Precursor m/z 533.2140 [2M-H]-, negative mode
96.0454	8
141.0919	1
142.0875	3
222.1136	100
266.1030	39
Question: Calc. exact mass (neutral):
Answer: 267.1107
Question: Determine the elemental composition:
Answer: C13H17NO5
Question: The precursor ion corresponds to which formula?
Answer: C26H33N2O10-
Question: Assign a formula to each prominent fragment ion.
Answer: 266.1030 C13H16NO5-, 222.1136 C12H16NO3-, 96.0454 C5H6NO-
Question: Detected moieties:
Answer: carboxylic acid, amide, furan
Question: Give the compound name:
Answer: 5-{[(3-methyloxan-3-yl)formamido]methyl}furan-2-carboxylic acid
Question: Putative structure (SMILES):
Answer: c1(C(=O)O)ccc(CNC(=O)C2(C)CCCOC2)o1
Question: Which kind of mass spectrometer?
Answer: Bruker timsTOF Pro 2
Question: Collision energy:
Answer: 40 eV
Question: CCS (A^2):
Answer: 226.6
